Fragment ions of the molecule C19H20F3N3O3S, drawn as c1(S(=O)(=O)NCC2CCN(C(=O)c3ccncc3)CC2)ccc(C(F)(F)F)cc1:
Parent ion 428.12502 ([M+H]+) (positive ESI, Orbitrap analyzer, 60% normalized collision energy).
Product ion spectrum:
(51.02262,4) <C4H3+>
(78.03341,25) <C5H4N+>
(79.04120,54) <C5H5N+>
(80.04902,100) <C5H6N+>
(94.06482,4) <C6H8N+>
(96.04398,5) <C5H6NO+>
(96.08029,45) <C6H10N+>
(106.02829,56) <C6H4NO+>
(107.03609,27) <C6H5NO+>
(108.04398,3) <C6H6NO+>
(111.03101,7)
(127.03467,3) <C7H5F2+>
(189.10193,3) <C11H13N2O+>
